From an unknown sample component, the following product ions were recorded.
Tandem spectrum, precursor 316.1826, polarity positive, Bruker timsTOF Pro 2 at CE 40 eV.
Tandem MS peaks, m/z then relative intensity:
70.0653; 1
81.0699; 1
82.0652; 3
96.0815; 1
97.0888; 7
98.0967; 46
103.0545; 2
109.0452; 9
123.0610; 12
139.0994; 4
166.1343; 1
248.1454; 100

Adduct [M+H]+ -> M = 316.1826 - 1.0073 = 315.1753 Da
22 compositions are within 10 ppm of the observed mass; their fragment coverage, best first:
C18H22FN3O +2.0 ppm, 100%
C11H19F2N9 +6.9 ppm, 100%
C13H25N5O2S +7.7 ppm, 100%
C10H21N9O3 -4.5 ppm, 95%
Candidates C18H22FN3O and C11H19F2N9 share identical fragment coverage; final call C18H22FN3O (+2.0 ppm, RDBE 9).
Diagnostic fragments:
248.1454 C15H19FNO+, loss of C3H4N2
139.0994 C8H13NO+, loss of C10H10FN2
123.0610 C8H8F+, loss of C10H15N3O
109.0452 C7H6F+, loss of C11H17N3O; fluorobenzyl
98.0967 C6H12N+, loss of C12H11FN2O
97.0888 C6H11N+, loss of C12H12FN2O
82.0652 C5H8N+, loss of C13H15FN2O
It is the C18H22FN3O compound drawn as O=C(CCc1ccccc1F)N1CCCCC1Cn1cccn1.
